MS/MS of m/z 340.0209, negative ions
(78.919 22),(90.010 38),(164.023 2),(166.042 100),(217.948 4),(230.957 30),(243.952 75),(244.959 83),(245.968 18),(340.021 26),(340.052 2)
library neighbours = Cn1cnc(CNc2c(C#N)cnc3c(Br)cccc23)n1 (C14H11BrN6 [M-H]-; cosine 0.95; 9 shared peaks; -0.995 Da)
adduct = [M-H]-
formula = C15H12BrN5
fragments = 244.959 C10H4BrN3-; 243.952 C10H3BrN3-; 166.042 C10H4N3-
smiles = Cn1nccc1CNc1c(C#N)cnc2c(Br)cccc12
name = 8-bromo-4-{[(1-methyl-1H-pyrazol-5-yl)methyl]amino}quinoline-3-carbonitrile
instrument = Bruker timsTOF Pro 2
collision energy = 40 eV
ccs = 169.5
